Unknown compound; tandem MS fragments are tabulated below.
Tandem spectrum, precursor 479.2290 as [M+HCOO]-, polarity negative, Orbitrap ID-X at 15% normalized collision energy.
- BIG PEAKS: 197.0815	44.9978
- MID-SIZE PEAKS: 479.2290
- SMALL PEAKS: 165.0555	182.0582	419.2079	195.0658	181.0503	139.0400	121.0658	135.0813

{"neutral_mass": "434.2305", "precursor_ion": "C25H35O9-", "fragments": "197.0815 C10H13O4-, 165.0555 C9H9O3-", "formula": "C24H34O7", "rdbe": "8", "class": "Fatty alcohols", "np_class": "Polyketides; Linear polyketides", "groups": "alcohol, methoxy, epoxide", "smiles": "O=c1oc(C(C)(O)C(O)C(C)=CC(C)=CC2(C)OC(C)C3(C)OC23)c(C)c(OC)c1C", "name": "Verrucosidinol"}
